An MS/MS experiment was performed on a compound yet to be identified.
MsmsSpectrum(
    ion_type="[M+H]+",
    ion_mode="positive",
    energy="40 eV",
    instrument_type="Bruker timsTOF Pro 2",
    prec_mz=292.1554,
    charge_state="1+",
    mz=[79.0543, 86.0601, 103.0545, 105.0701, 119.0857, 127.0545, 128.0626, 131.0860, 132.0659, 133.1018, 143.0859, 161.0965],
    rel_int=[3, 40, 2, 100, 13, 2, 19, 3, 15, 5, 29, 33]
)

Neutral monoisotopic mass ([M+H]+): 292.1554 - 1.0073 = 291.1481 Da
18 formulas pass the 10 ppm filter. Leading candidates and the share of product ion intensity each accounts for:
C16H21NO4 +3.7 ppm, 100%
C14H18FN5O -4.9 ppm, 94%
C10H22N5O3P +7.2 ppm, 97%
C11H19F2N5O2 -8.8 ppm, 68%
C9H18FN7O3 +9.0 ppm, 97%
Scoring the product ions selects C16H21NO4 (mass error +3.7 ppm, RDBE 7).
The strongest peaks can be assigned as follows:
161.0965 C11H13O+, loss of C5H9NO3
143.0859 C11H11+, loss of C5H11NO4
128.0626 C10H8+, loss of C6H14NO4
105.0701 C8H9+, loss of C8H13NO4
86.0601 C4H8NO+, loss of C12H14O3
Portions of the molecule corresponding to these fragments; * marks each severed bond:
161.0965 *C(=O)CCCc1ccc(C)cc1
105.0701 *Cc1ccc(C)cc1
86.0601 *C1COCCN1*
On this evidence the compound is 4-[4-(4-methylphenyl)butanoyl]morpholine-3-carboxylic acid (C16H21NO4), SMILES Cc1ccc(CCCC(=O)N2CCOCC2C(=O)O)cc1.
